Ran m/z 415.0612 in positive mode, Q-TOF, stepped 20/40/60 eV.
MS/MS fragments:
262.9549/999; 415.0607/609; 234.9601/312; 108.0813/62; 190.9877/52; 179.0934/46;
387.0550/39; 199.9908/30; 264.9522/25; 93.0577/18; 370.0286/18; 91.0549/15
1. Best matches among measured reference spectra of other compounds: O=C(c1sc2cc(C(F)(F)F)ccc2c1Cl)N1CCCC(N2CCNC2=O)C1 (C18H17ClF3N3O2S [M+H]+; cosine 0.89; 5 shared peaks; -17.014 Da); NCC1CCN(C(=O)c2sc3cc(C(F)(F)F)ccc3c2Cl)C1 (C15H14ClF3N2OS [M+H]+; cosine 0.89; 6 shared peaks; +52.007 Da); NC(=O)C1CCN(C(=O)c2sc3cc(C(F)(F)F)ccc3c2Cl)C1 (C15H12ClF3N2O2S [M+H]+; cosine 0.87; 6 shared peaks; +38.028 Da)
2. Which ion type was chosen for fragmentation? [M+H]+
3. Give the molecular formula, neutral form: C17H14ClF3N4OS
4. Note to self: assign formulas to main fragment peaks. 262.9549 C10H3ClF3OS+, 234.9601 C9H3ClF3S+, 179.0934 C8H11N4O+
5. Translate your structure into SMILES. O=C(c1sc2cc(C(F)(F)F)ccc2c1Cl)N1CCCC(c2c[nH]nn2)C1
